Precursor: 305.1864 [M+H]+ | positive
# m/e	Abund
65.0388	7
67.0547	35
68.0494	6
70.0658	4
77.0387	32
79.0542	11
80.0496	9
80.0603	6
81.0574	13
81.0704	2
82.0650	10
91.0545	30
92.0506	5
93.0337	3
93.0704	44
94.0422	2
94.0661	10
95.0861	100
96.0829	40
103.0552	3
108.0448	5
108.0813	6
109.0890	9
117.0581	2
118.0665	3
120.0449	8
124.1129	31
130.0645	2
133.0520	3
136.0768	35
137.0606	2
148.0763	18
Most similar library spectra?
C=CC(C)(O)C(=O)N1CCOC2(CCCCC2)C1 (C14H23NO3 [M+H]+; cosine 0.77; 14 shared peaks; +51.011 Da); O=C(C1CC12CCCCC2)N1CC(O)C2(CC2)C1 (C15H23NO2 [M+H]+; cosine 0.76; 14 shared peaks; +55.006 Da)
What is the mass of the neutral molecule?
304.1787
What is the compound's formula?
C17H24N2O3
Groups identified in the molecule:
amide, alcohol, secondary amine, benzene ring
Compound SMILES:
C1CN(C(=O)CNCC2(O)CCCCC2)c2ccccc2O1
Molecule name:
1-(3,4-dihydro-2H-1,4-benzoxazin-4-yl)-2-{[(1-hydroxycyclohexyl)methyl]amino}ethan-1-one
Instrument:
Bruker timsTOF Pro 2
Energy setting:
60 eV
CCS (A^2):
177.7
